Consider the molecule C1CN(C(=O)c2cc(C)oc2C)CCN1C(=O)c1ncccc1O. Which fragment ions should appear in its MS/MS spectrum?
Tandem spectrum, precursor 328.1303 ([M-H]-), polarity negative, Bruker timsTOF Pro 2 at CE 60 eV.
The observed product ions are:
163.0541 14
149.0927 2
149.0485 3 C8H7NO2-
136.0395 7 C7H6NO2-
132.0310 4
94.0299 100 C5H4NO-
93.0206 4
Ion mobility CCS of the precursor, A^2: 185.2
